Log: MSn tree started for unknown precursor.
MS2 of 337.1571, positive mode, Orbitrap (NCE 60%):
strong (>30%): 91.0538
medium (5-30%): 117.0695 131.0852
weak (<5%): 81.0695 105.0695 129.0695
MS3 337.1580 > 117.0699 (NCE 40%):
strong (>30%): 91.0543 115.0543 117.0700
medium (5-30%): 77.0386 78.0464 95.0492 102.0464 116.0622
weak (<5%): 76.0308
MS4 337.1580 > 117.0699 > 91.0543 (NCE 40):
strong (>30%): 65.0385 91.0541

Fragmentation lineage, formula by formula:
C17H25N2O3S+ -(C8H16N2O3S)-> C9H9+ -(C2H2)-> C7H7+
Which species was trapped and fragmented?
[M+H]+
Give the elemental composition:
C17H24N2O3S
Annotated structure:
O=C(NC1CCS(=O)(=O)C1)N1CCC(Cc2ccccc2)CC1
